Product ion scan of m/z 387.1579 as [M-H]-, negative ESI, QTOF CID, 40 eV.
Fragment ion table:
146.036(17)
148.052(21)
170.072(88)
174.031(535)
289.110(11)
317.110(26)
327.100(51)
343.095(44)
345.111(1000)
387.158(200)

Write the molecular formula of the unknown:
C21H20N6O2
Write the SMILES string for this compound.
CC(C)n1nc(-c2ccco2)cc1NC(=O)c1ccc(Nc2ncccn2)cc1
